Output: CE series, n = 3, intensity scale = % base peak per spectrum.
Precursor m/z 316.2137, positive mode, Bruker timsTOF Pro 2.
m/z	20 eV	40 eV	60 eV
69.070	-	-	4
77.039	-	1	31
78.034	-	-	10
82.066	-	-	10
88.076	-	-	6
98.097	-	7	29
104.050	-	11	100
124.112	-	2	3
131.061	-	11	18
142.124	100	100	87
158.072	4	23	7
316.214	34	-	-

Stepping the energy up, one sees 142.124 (C8H16NO+) lose its lead to 104.050 (C7H6N+).
1. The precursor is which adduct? [M+H]+
2. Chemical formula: C17H25N5O
3. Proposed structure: OCCN1CCC(CNCc2ccc(-n3cncn3)cc2)CC1
